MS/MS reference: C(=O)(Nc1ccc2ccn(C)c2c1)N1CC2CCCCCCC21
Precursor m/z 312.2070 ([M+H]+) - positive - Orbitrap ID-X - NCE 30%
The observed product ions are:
[
mass=173.071 | abundance=100
mass=202.097 | abundance=78
mass=140.143 | abundance=17
mass=81.070 | abundance=16
mass=185.071 | abundance=7
mass=145.076 | abundance=7
mass=123.117 | abundance=6
mass=67.054 | abundance=5
mass=147.091 | abundance=4
mass=312.207 | abundance=4
]
